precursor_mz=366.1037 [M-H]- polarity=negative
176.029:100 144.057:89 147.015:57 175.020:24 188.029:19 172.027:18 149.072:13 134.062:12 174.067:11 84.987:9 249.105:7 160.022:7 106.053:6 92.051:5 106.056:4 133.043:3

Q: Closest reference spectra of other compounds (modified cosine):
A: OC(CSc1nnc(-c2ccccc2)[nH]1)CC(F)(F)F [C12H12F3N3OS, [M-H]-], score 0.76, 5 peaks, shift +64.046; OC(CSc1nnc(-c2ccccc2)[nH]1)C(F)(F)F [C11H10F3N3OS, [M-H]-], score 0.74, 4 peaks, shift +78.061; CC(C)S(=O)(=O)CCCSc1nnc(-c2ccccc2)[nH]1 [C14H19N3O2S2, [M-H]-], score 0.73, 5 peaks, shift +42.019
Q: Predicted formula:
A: C18H17N5O2S
Q: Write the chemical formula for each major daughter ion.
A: 176.029 C8H6N3S-, 147.015 C8H5NS-, 144.057 C8H6N3-
Q: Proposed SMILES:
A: CC(=O)Nc1ccc(NC(=O)CSc2nnc(-c3ccccc3)[nH]2)cc1
Q: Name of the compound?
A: N-(4-acetamidophenyl)-2-[(5-phenyl-4H-1,2,4-triazol-3-yl)sulfanyl]acetamide
Q: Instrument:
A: Bruker timsTOF Pro 2
Q: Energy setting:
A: 60 eV
Q: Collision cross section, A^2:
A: 194.3
